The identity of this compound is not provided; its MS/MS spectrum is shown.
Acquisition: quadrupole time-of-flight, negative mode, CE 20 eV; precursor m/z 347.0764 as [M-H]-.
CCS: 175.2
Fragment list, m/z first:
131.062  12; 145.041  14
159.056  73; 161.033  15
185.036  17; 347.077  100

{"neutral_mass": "348.0834", "precursor_ion": "C16H10F3N4O2-", "fragments": "185.036 C10H5N2O2-, 161.033 C6H4F3N2-, 159.056 C9H7N2O-, 145.041 C8H5N2O-, 131.062 C8H7N2-", "formula": "C16H11F3N4O2", "rdbe": "12", "groups": "amide; benzene ring; pyridine; trifluoromethyl", "smiles": "O=C(Cn1c(=O)cnc2ccccc21)Nc1cc(C(F)(F)F)ccn1"}
